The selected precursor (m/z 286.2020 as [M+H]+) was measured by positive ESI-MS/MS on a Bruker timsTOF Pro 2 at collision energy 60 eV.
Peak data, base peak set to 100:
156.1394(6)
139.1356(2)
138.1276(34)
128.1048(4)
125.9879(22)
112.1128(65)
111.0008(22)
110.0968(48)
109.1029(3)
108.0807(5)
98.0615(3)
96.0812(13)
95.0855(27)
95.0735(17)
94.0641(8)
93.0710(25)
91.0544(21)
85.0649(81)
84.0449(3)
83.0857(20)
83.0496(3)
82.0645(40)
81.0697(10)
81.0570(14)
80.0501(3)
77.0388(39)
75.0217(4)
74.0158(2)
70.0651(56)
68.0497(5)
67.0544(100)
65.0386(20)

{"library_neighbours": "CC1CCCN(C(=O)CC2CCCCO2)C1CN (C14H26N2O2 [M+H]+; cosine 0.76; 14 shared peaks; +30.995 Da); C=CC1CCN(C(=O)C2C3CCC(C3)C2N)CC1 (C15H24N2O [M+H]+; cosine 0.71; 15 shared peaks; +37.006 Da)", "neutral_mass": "285.1940", "candidate_formulas": "C16H23N5 (-2.2 ppm), C15H27NO4 (+2.5 ppm), C16H28FNS (+7.3 ppm), C15H28ClN3 (-8.6 ppm); 6 CHNOPSFCl formulas within 10 ppm", "formula": "C15H27NO4", "groups": "amide, alcohol, piperidine", "name": "1-(4-ethyl-4-hydroxypiperidin-1-yl)-2-[(oxolan-2-yl)methoxy]propan-1-one", "smiles": "CCC1(O)CCN(C(=O)C(C)OCC2CCCO2)CC1"}
